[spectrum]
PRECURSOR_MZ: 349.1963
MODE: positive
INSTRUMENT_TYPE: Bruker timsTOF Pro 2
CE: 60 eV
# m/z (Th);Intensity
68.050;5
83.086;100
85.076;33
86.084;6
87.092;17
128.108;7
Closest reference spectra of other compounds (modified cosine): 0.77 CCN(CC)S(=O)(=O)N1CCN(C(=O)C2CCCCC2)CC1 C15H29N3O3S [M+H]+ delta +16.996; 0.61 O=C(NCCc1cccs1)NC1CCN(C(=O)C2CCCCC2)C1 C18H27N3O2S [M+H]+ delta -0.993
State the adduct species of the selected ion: [M+H]+
Formula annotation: C16H29FN2O3S
Which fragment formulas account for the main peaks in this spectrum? 128.108 C7H14NO+; 87.092 C4H11N2+; 86.084 C4H10N2+; 85.076 C4H9N2+; 83.086 C6H11+
Output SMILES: CC(C)(CF)CS(=O)(=O)N1CCN(C(=O)C2CCCCC2)CC1
